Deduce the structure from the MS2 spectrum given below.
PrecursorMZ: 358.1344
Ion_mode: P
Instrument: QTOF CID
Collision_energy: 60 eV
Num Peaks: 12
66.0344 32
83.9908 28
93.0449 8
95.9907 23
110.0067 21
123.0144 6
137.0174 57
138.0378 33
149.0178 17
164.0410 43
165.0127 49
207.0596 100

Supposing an [M+H]+ ion, M works out to 358.1344 - 1.0073 = 357.1271 Da.
Accurate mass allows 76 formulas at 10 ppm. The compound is C17H19N5O2S (+3.3 ppm, 11 rings plus double bonds).
Identify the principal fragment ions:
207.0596 C10H11N2OS+, loss of C7H9N3O
165.0127 C7H5N2OS+, loss of C10H15N3O
164.0410 C8H8N2S+, loss of C9H12N3O2
149.0178 C7H5N2S+, loss of C10H15N3O2
137.0174 C6H5N2S+, loss of C11H15N3O2
93.0449 C5H5N2+, loss of C12H15N3O2S
Bond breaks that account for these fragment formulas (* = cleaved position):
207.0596 *C(=O)c1cc2c(C(C)C)nn(C)c2s1
165.0127 *C(=O)c1cc2c(*)nn(C)c2s1
137.0174 *c1cc2c(*)nn(C)c2s1
Identified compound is N-(2-acetamidopyridin-3-yl)-1-methyl-3-(propan-2-yl)-1H-thieno[2,3-c]pyrazole-5-carboxamide; C17H19N5O2S; O=C(C)Nc1ncccc1NC(=O)c1cc2c(C(C)C)nn(C)c2s1
Similar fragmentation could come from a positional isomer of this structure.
